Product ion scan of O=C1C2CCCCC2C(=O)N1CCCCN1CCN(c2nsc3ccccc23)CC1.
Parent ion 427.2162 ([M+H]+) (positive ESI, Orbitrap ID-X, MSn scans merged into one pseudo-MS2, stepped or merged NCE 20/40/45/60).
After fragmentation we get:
# Ion m/z,Rel. Int.,Annotation
154.0861,1.00,C8H12NO2+
208.1331,0.80,C12H18NO2+
81.0698,0.76,C6H9+
177.0480,0.54,C9H9N2S+
136.0214,0.40,C7H6NS+
207.1127,0.35,C11H15N2O2+
108.0807,0.34,C7H10N+
166.0862,0.34,C9H12NO2+
95.0491,0.33,C6H7O+
79.0541,0.31,C6H7+
95.0854,0.27,C7H11+
55.0542,0.21,C4H7+
67.0541,0.20,C5H7+
110.0964,0.19,C7H12N+
44.0131,0.16,CH2NO+
109.0106,0.15,
